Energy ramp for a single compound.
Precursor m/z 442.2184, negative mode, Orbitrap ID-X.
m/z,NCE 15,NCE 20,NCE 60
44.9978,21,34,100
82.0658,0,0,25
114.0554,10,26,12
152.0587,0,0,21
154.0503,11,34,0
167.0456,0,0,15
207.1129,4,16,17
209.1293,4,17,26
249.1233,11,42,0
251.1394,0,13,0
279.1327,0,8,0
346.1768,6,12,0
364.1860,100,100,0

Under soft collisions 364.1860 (C18H26N3O5-) leads; under hard collisions 44.9978 (CHO2-) leads.
{"adduct": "[M+HCOO]-", "fragments": "364.1860 C18H26N3O5-; 346.1768 C18H24N3O4-; 251.1394 C13H19N2O3-; 249.1233 C13H17N2O3-; 209.1293 C11H17N2O2-; 207.1129 C11H15N2O2-; 154.0503 C7H8NO3-; 152.0587 C7H8N2O2-", "formula": "C19H31N3O6", "smiles": "CCCNC(=O)C1OC1C(=O)NC(C(=O)N1CCCC1C(=O)OC)C(C)CC"}
